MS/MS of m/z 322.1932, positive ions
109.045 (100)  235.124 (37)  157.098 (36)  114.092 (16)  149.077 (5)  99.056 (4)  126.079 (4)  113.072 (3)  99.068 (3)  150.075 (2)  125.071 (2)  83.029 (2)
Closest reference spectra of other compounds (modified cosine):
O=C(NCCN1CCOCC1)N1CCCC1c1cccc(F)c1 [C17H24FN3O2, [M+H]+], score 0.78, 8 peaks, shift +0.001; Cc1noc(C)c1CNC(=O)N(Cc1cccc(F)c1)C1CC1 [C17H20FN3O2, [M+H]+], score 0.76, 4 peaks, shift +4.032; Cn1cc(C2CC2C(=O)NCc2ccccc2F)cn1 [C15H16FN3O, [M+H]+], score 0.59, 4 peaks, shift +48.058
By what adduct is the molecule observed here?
[M+H]+
Neutral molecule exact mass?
321.1853
Empirical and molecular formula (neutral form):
C17H24FN3O2
Putative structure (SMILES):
O=C(NCCN1CCOCC1)N(Cc1ccccc1F)C1CC1
Best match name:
3-cyclopropyl-3-[(2-fluorophenyl)methyl]-1-[2-(morpholin-4-yl)ethyl]urea
MS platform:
Bruker timsTOF Pro 2
Collision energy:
40 eV
Collision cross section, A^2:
172.2
